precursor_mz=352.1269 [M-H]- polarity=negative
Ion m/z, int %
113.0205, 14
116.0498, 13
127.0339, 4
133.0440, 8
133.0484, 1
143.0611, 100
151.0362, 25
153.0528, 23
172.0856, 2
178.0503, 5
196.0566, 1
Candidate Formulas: C20H17F2N3O (+0.6 ppm), C11H20FN5O7 (-1.4 ppm), C14H22ClF2N3O3 (+6.8 ppm); 67 CHNOPSFCl formulas within 10 ppm
Formula: C20H17F2N3O
Fragments: 153.0528 C9H7F2-, 151.0362 C9H5F2-, 143.0611 C9H7N2-, 133.0440 C9H6F-, 113.0205 C6H3F2-
Smiles: O=C(NCc1ncc(-c2ccccc2)[nH]1)C1CC1c1ccc(F)c(F)c1
Instrument: Bruker timsTOF Pro 2
Collision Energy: 60 eV
Ccs: 191.5
